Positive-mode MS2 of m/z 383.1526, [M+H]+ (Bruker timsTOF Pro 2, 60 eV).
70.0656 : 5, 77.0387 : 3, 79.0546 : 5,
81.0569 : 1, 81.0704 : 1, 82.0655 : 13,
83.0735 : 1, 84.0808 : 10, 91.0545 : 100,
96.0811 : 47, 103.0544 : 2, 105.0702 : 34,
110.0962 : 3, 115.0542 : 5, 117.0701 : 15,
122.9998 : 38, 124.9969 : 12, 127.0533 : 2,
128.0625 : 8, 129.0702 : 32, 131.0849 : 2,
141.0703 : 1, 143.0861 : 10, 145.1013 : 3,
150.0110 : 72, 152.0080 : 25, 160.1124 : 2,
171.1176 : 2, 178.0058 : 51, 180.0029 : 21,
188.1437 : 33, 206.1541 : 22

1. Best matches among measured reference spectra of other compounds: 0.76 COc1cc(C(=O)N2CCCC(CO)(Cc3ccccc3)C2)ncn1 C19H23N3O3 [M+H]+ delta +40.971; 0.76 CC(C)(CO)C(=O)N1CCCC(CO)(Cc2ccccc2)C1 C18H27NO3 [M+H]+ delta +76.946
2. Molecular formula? C22H23ClN2O2
3. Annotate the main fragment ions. 178.0058 C9H5ClNO+; 150.0110 C8H5ClN+; 105.0702 C8H9+; 96.0811 C6H10N+; 91.0545 C7H7+
4. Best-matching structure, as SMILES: O=C(c1[nH]c2ccccc2c1Cl)N1CCCC(CO)(Cc2ccccc2)C1
